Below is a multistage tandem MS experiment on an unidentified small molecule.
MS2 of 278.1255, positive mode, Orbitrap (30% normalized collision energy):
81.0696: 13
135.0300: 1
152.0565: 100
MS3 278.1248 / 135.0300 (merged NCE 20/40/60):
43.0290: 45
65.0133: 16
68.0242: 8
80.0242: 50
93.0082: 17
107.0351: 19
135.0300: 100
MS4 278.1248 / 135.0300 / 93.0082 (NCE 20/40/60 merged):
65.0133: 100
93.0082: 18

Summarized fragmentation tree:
C12H16N5O3+, minus C7H13NO2 gives C5H3N4O+, minus CH2N2 gives C4HN2O+
Adduct: [M+H]+
Formula: C12H15N5O3
Smiles: C=C1C(CO)C(O)CC1n1cnc2c(=O)nc(N)[nH]c21
Name: Entecavir
